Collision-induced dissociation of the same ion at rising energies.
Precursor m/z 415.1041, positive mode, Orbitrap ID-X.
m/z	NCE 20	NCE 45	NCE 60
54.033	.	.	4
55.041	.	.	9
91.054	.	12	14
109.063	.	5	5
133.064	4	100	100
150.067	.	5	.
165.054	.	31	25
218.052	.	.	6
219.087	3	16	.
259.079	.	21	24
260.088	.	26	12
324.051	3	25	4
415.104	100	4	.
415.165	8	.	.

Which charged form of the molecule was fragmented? [M+H]+. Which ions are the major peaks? 91.054 C7H7+. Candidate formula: C20H16F2N4O2S. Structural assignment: Cc1nnc2ccc(S(=O)(=O)N(Cc3ccccc3)c3cc(F)cc(F)c3)cn12.
